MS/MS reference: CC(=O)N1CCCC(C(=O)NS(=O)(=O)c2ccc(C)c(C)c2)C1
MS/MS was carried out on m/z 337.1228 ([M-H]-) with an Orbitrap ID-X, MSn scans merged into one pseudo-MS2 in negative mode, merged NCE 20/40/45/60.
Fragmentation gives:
- 41.998:14 = CNO-
- 61.971:8 = NOS-
- 63.962:17 = O2S-
- 78.973:11 = HNO2S-
- 79.981:9 = H2NO2S-
- 84.045:9 = C4H6NO-
- 98.061:3 = C5H8NO-
- 105.071:7 = C8H9-
- 119.050:6
- 120.082:17
- 121.066:53
- 127.088:2 = C6H11N2O-
- 169.033:18 = C8H9O2S-
- 184.044:49 = C8H10NO2S-
- 185.028:3
- 295.112:22 = C14H19N2O3S-
- 337.123:100 = C16H21N2O4S-
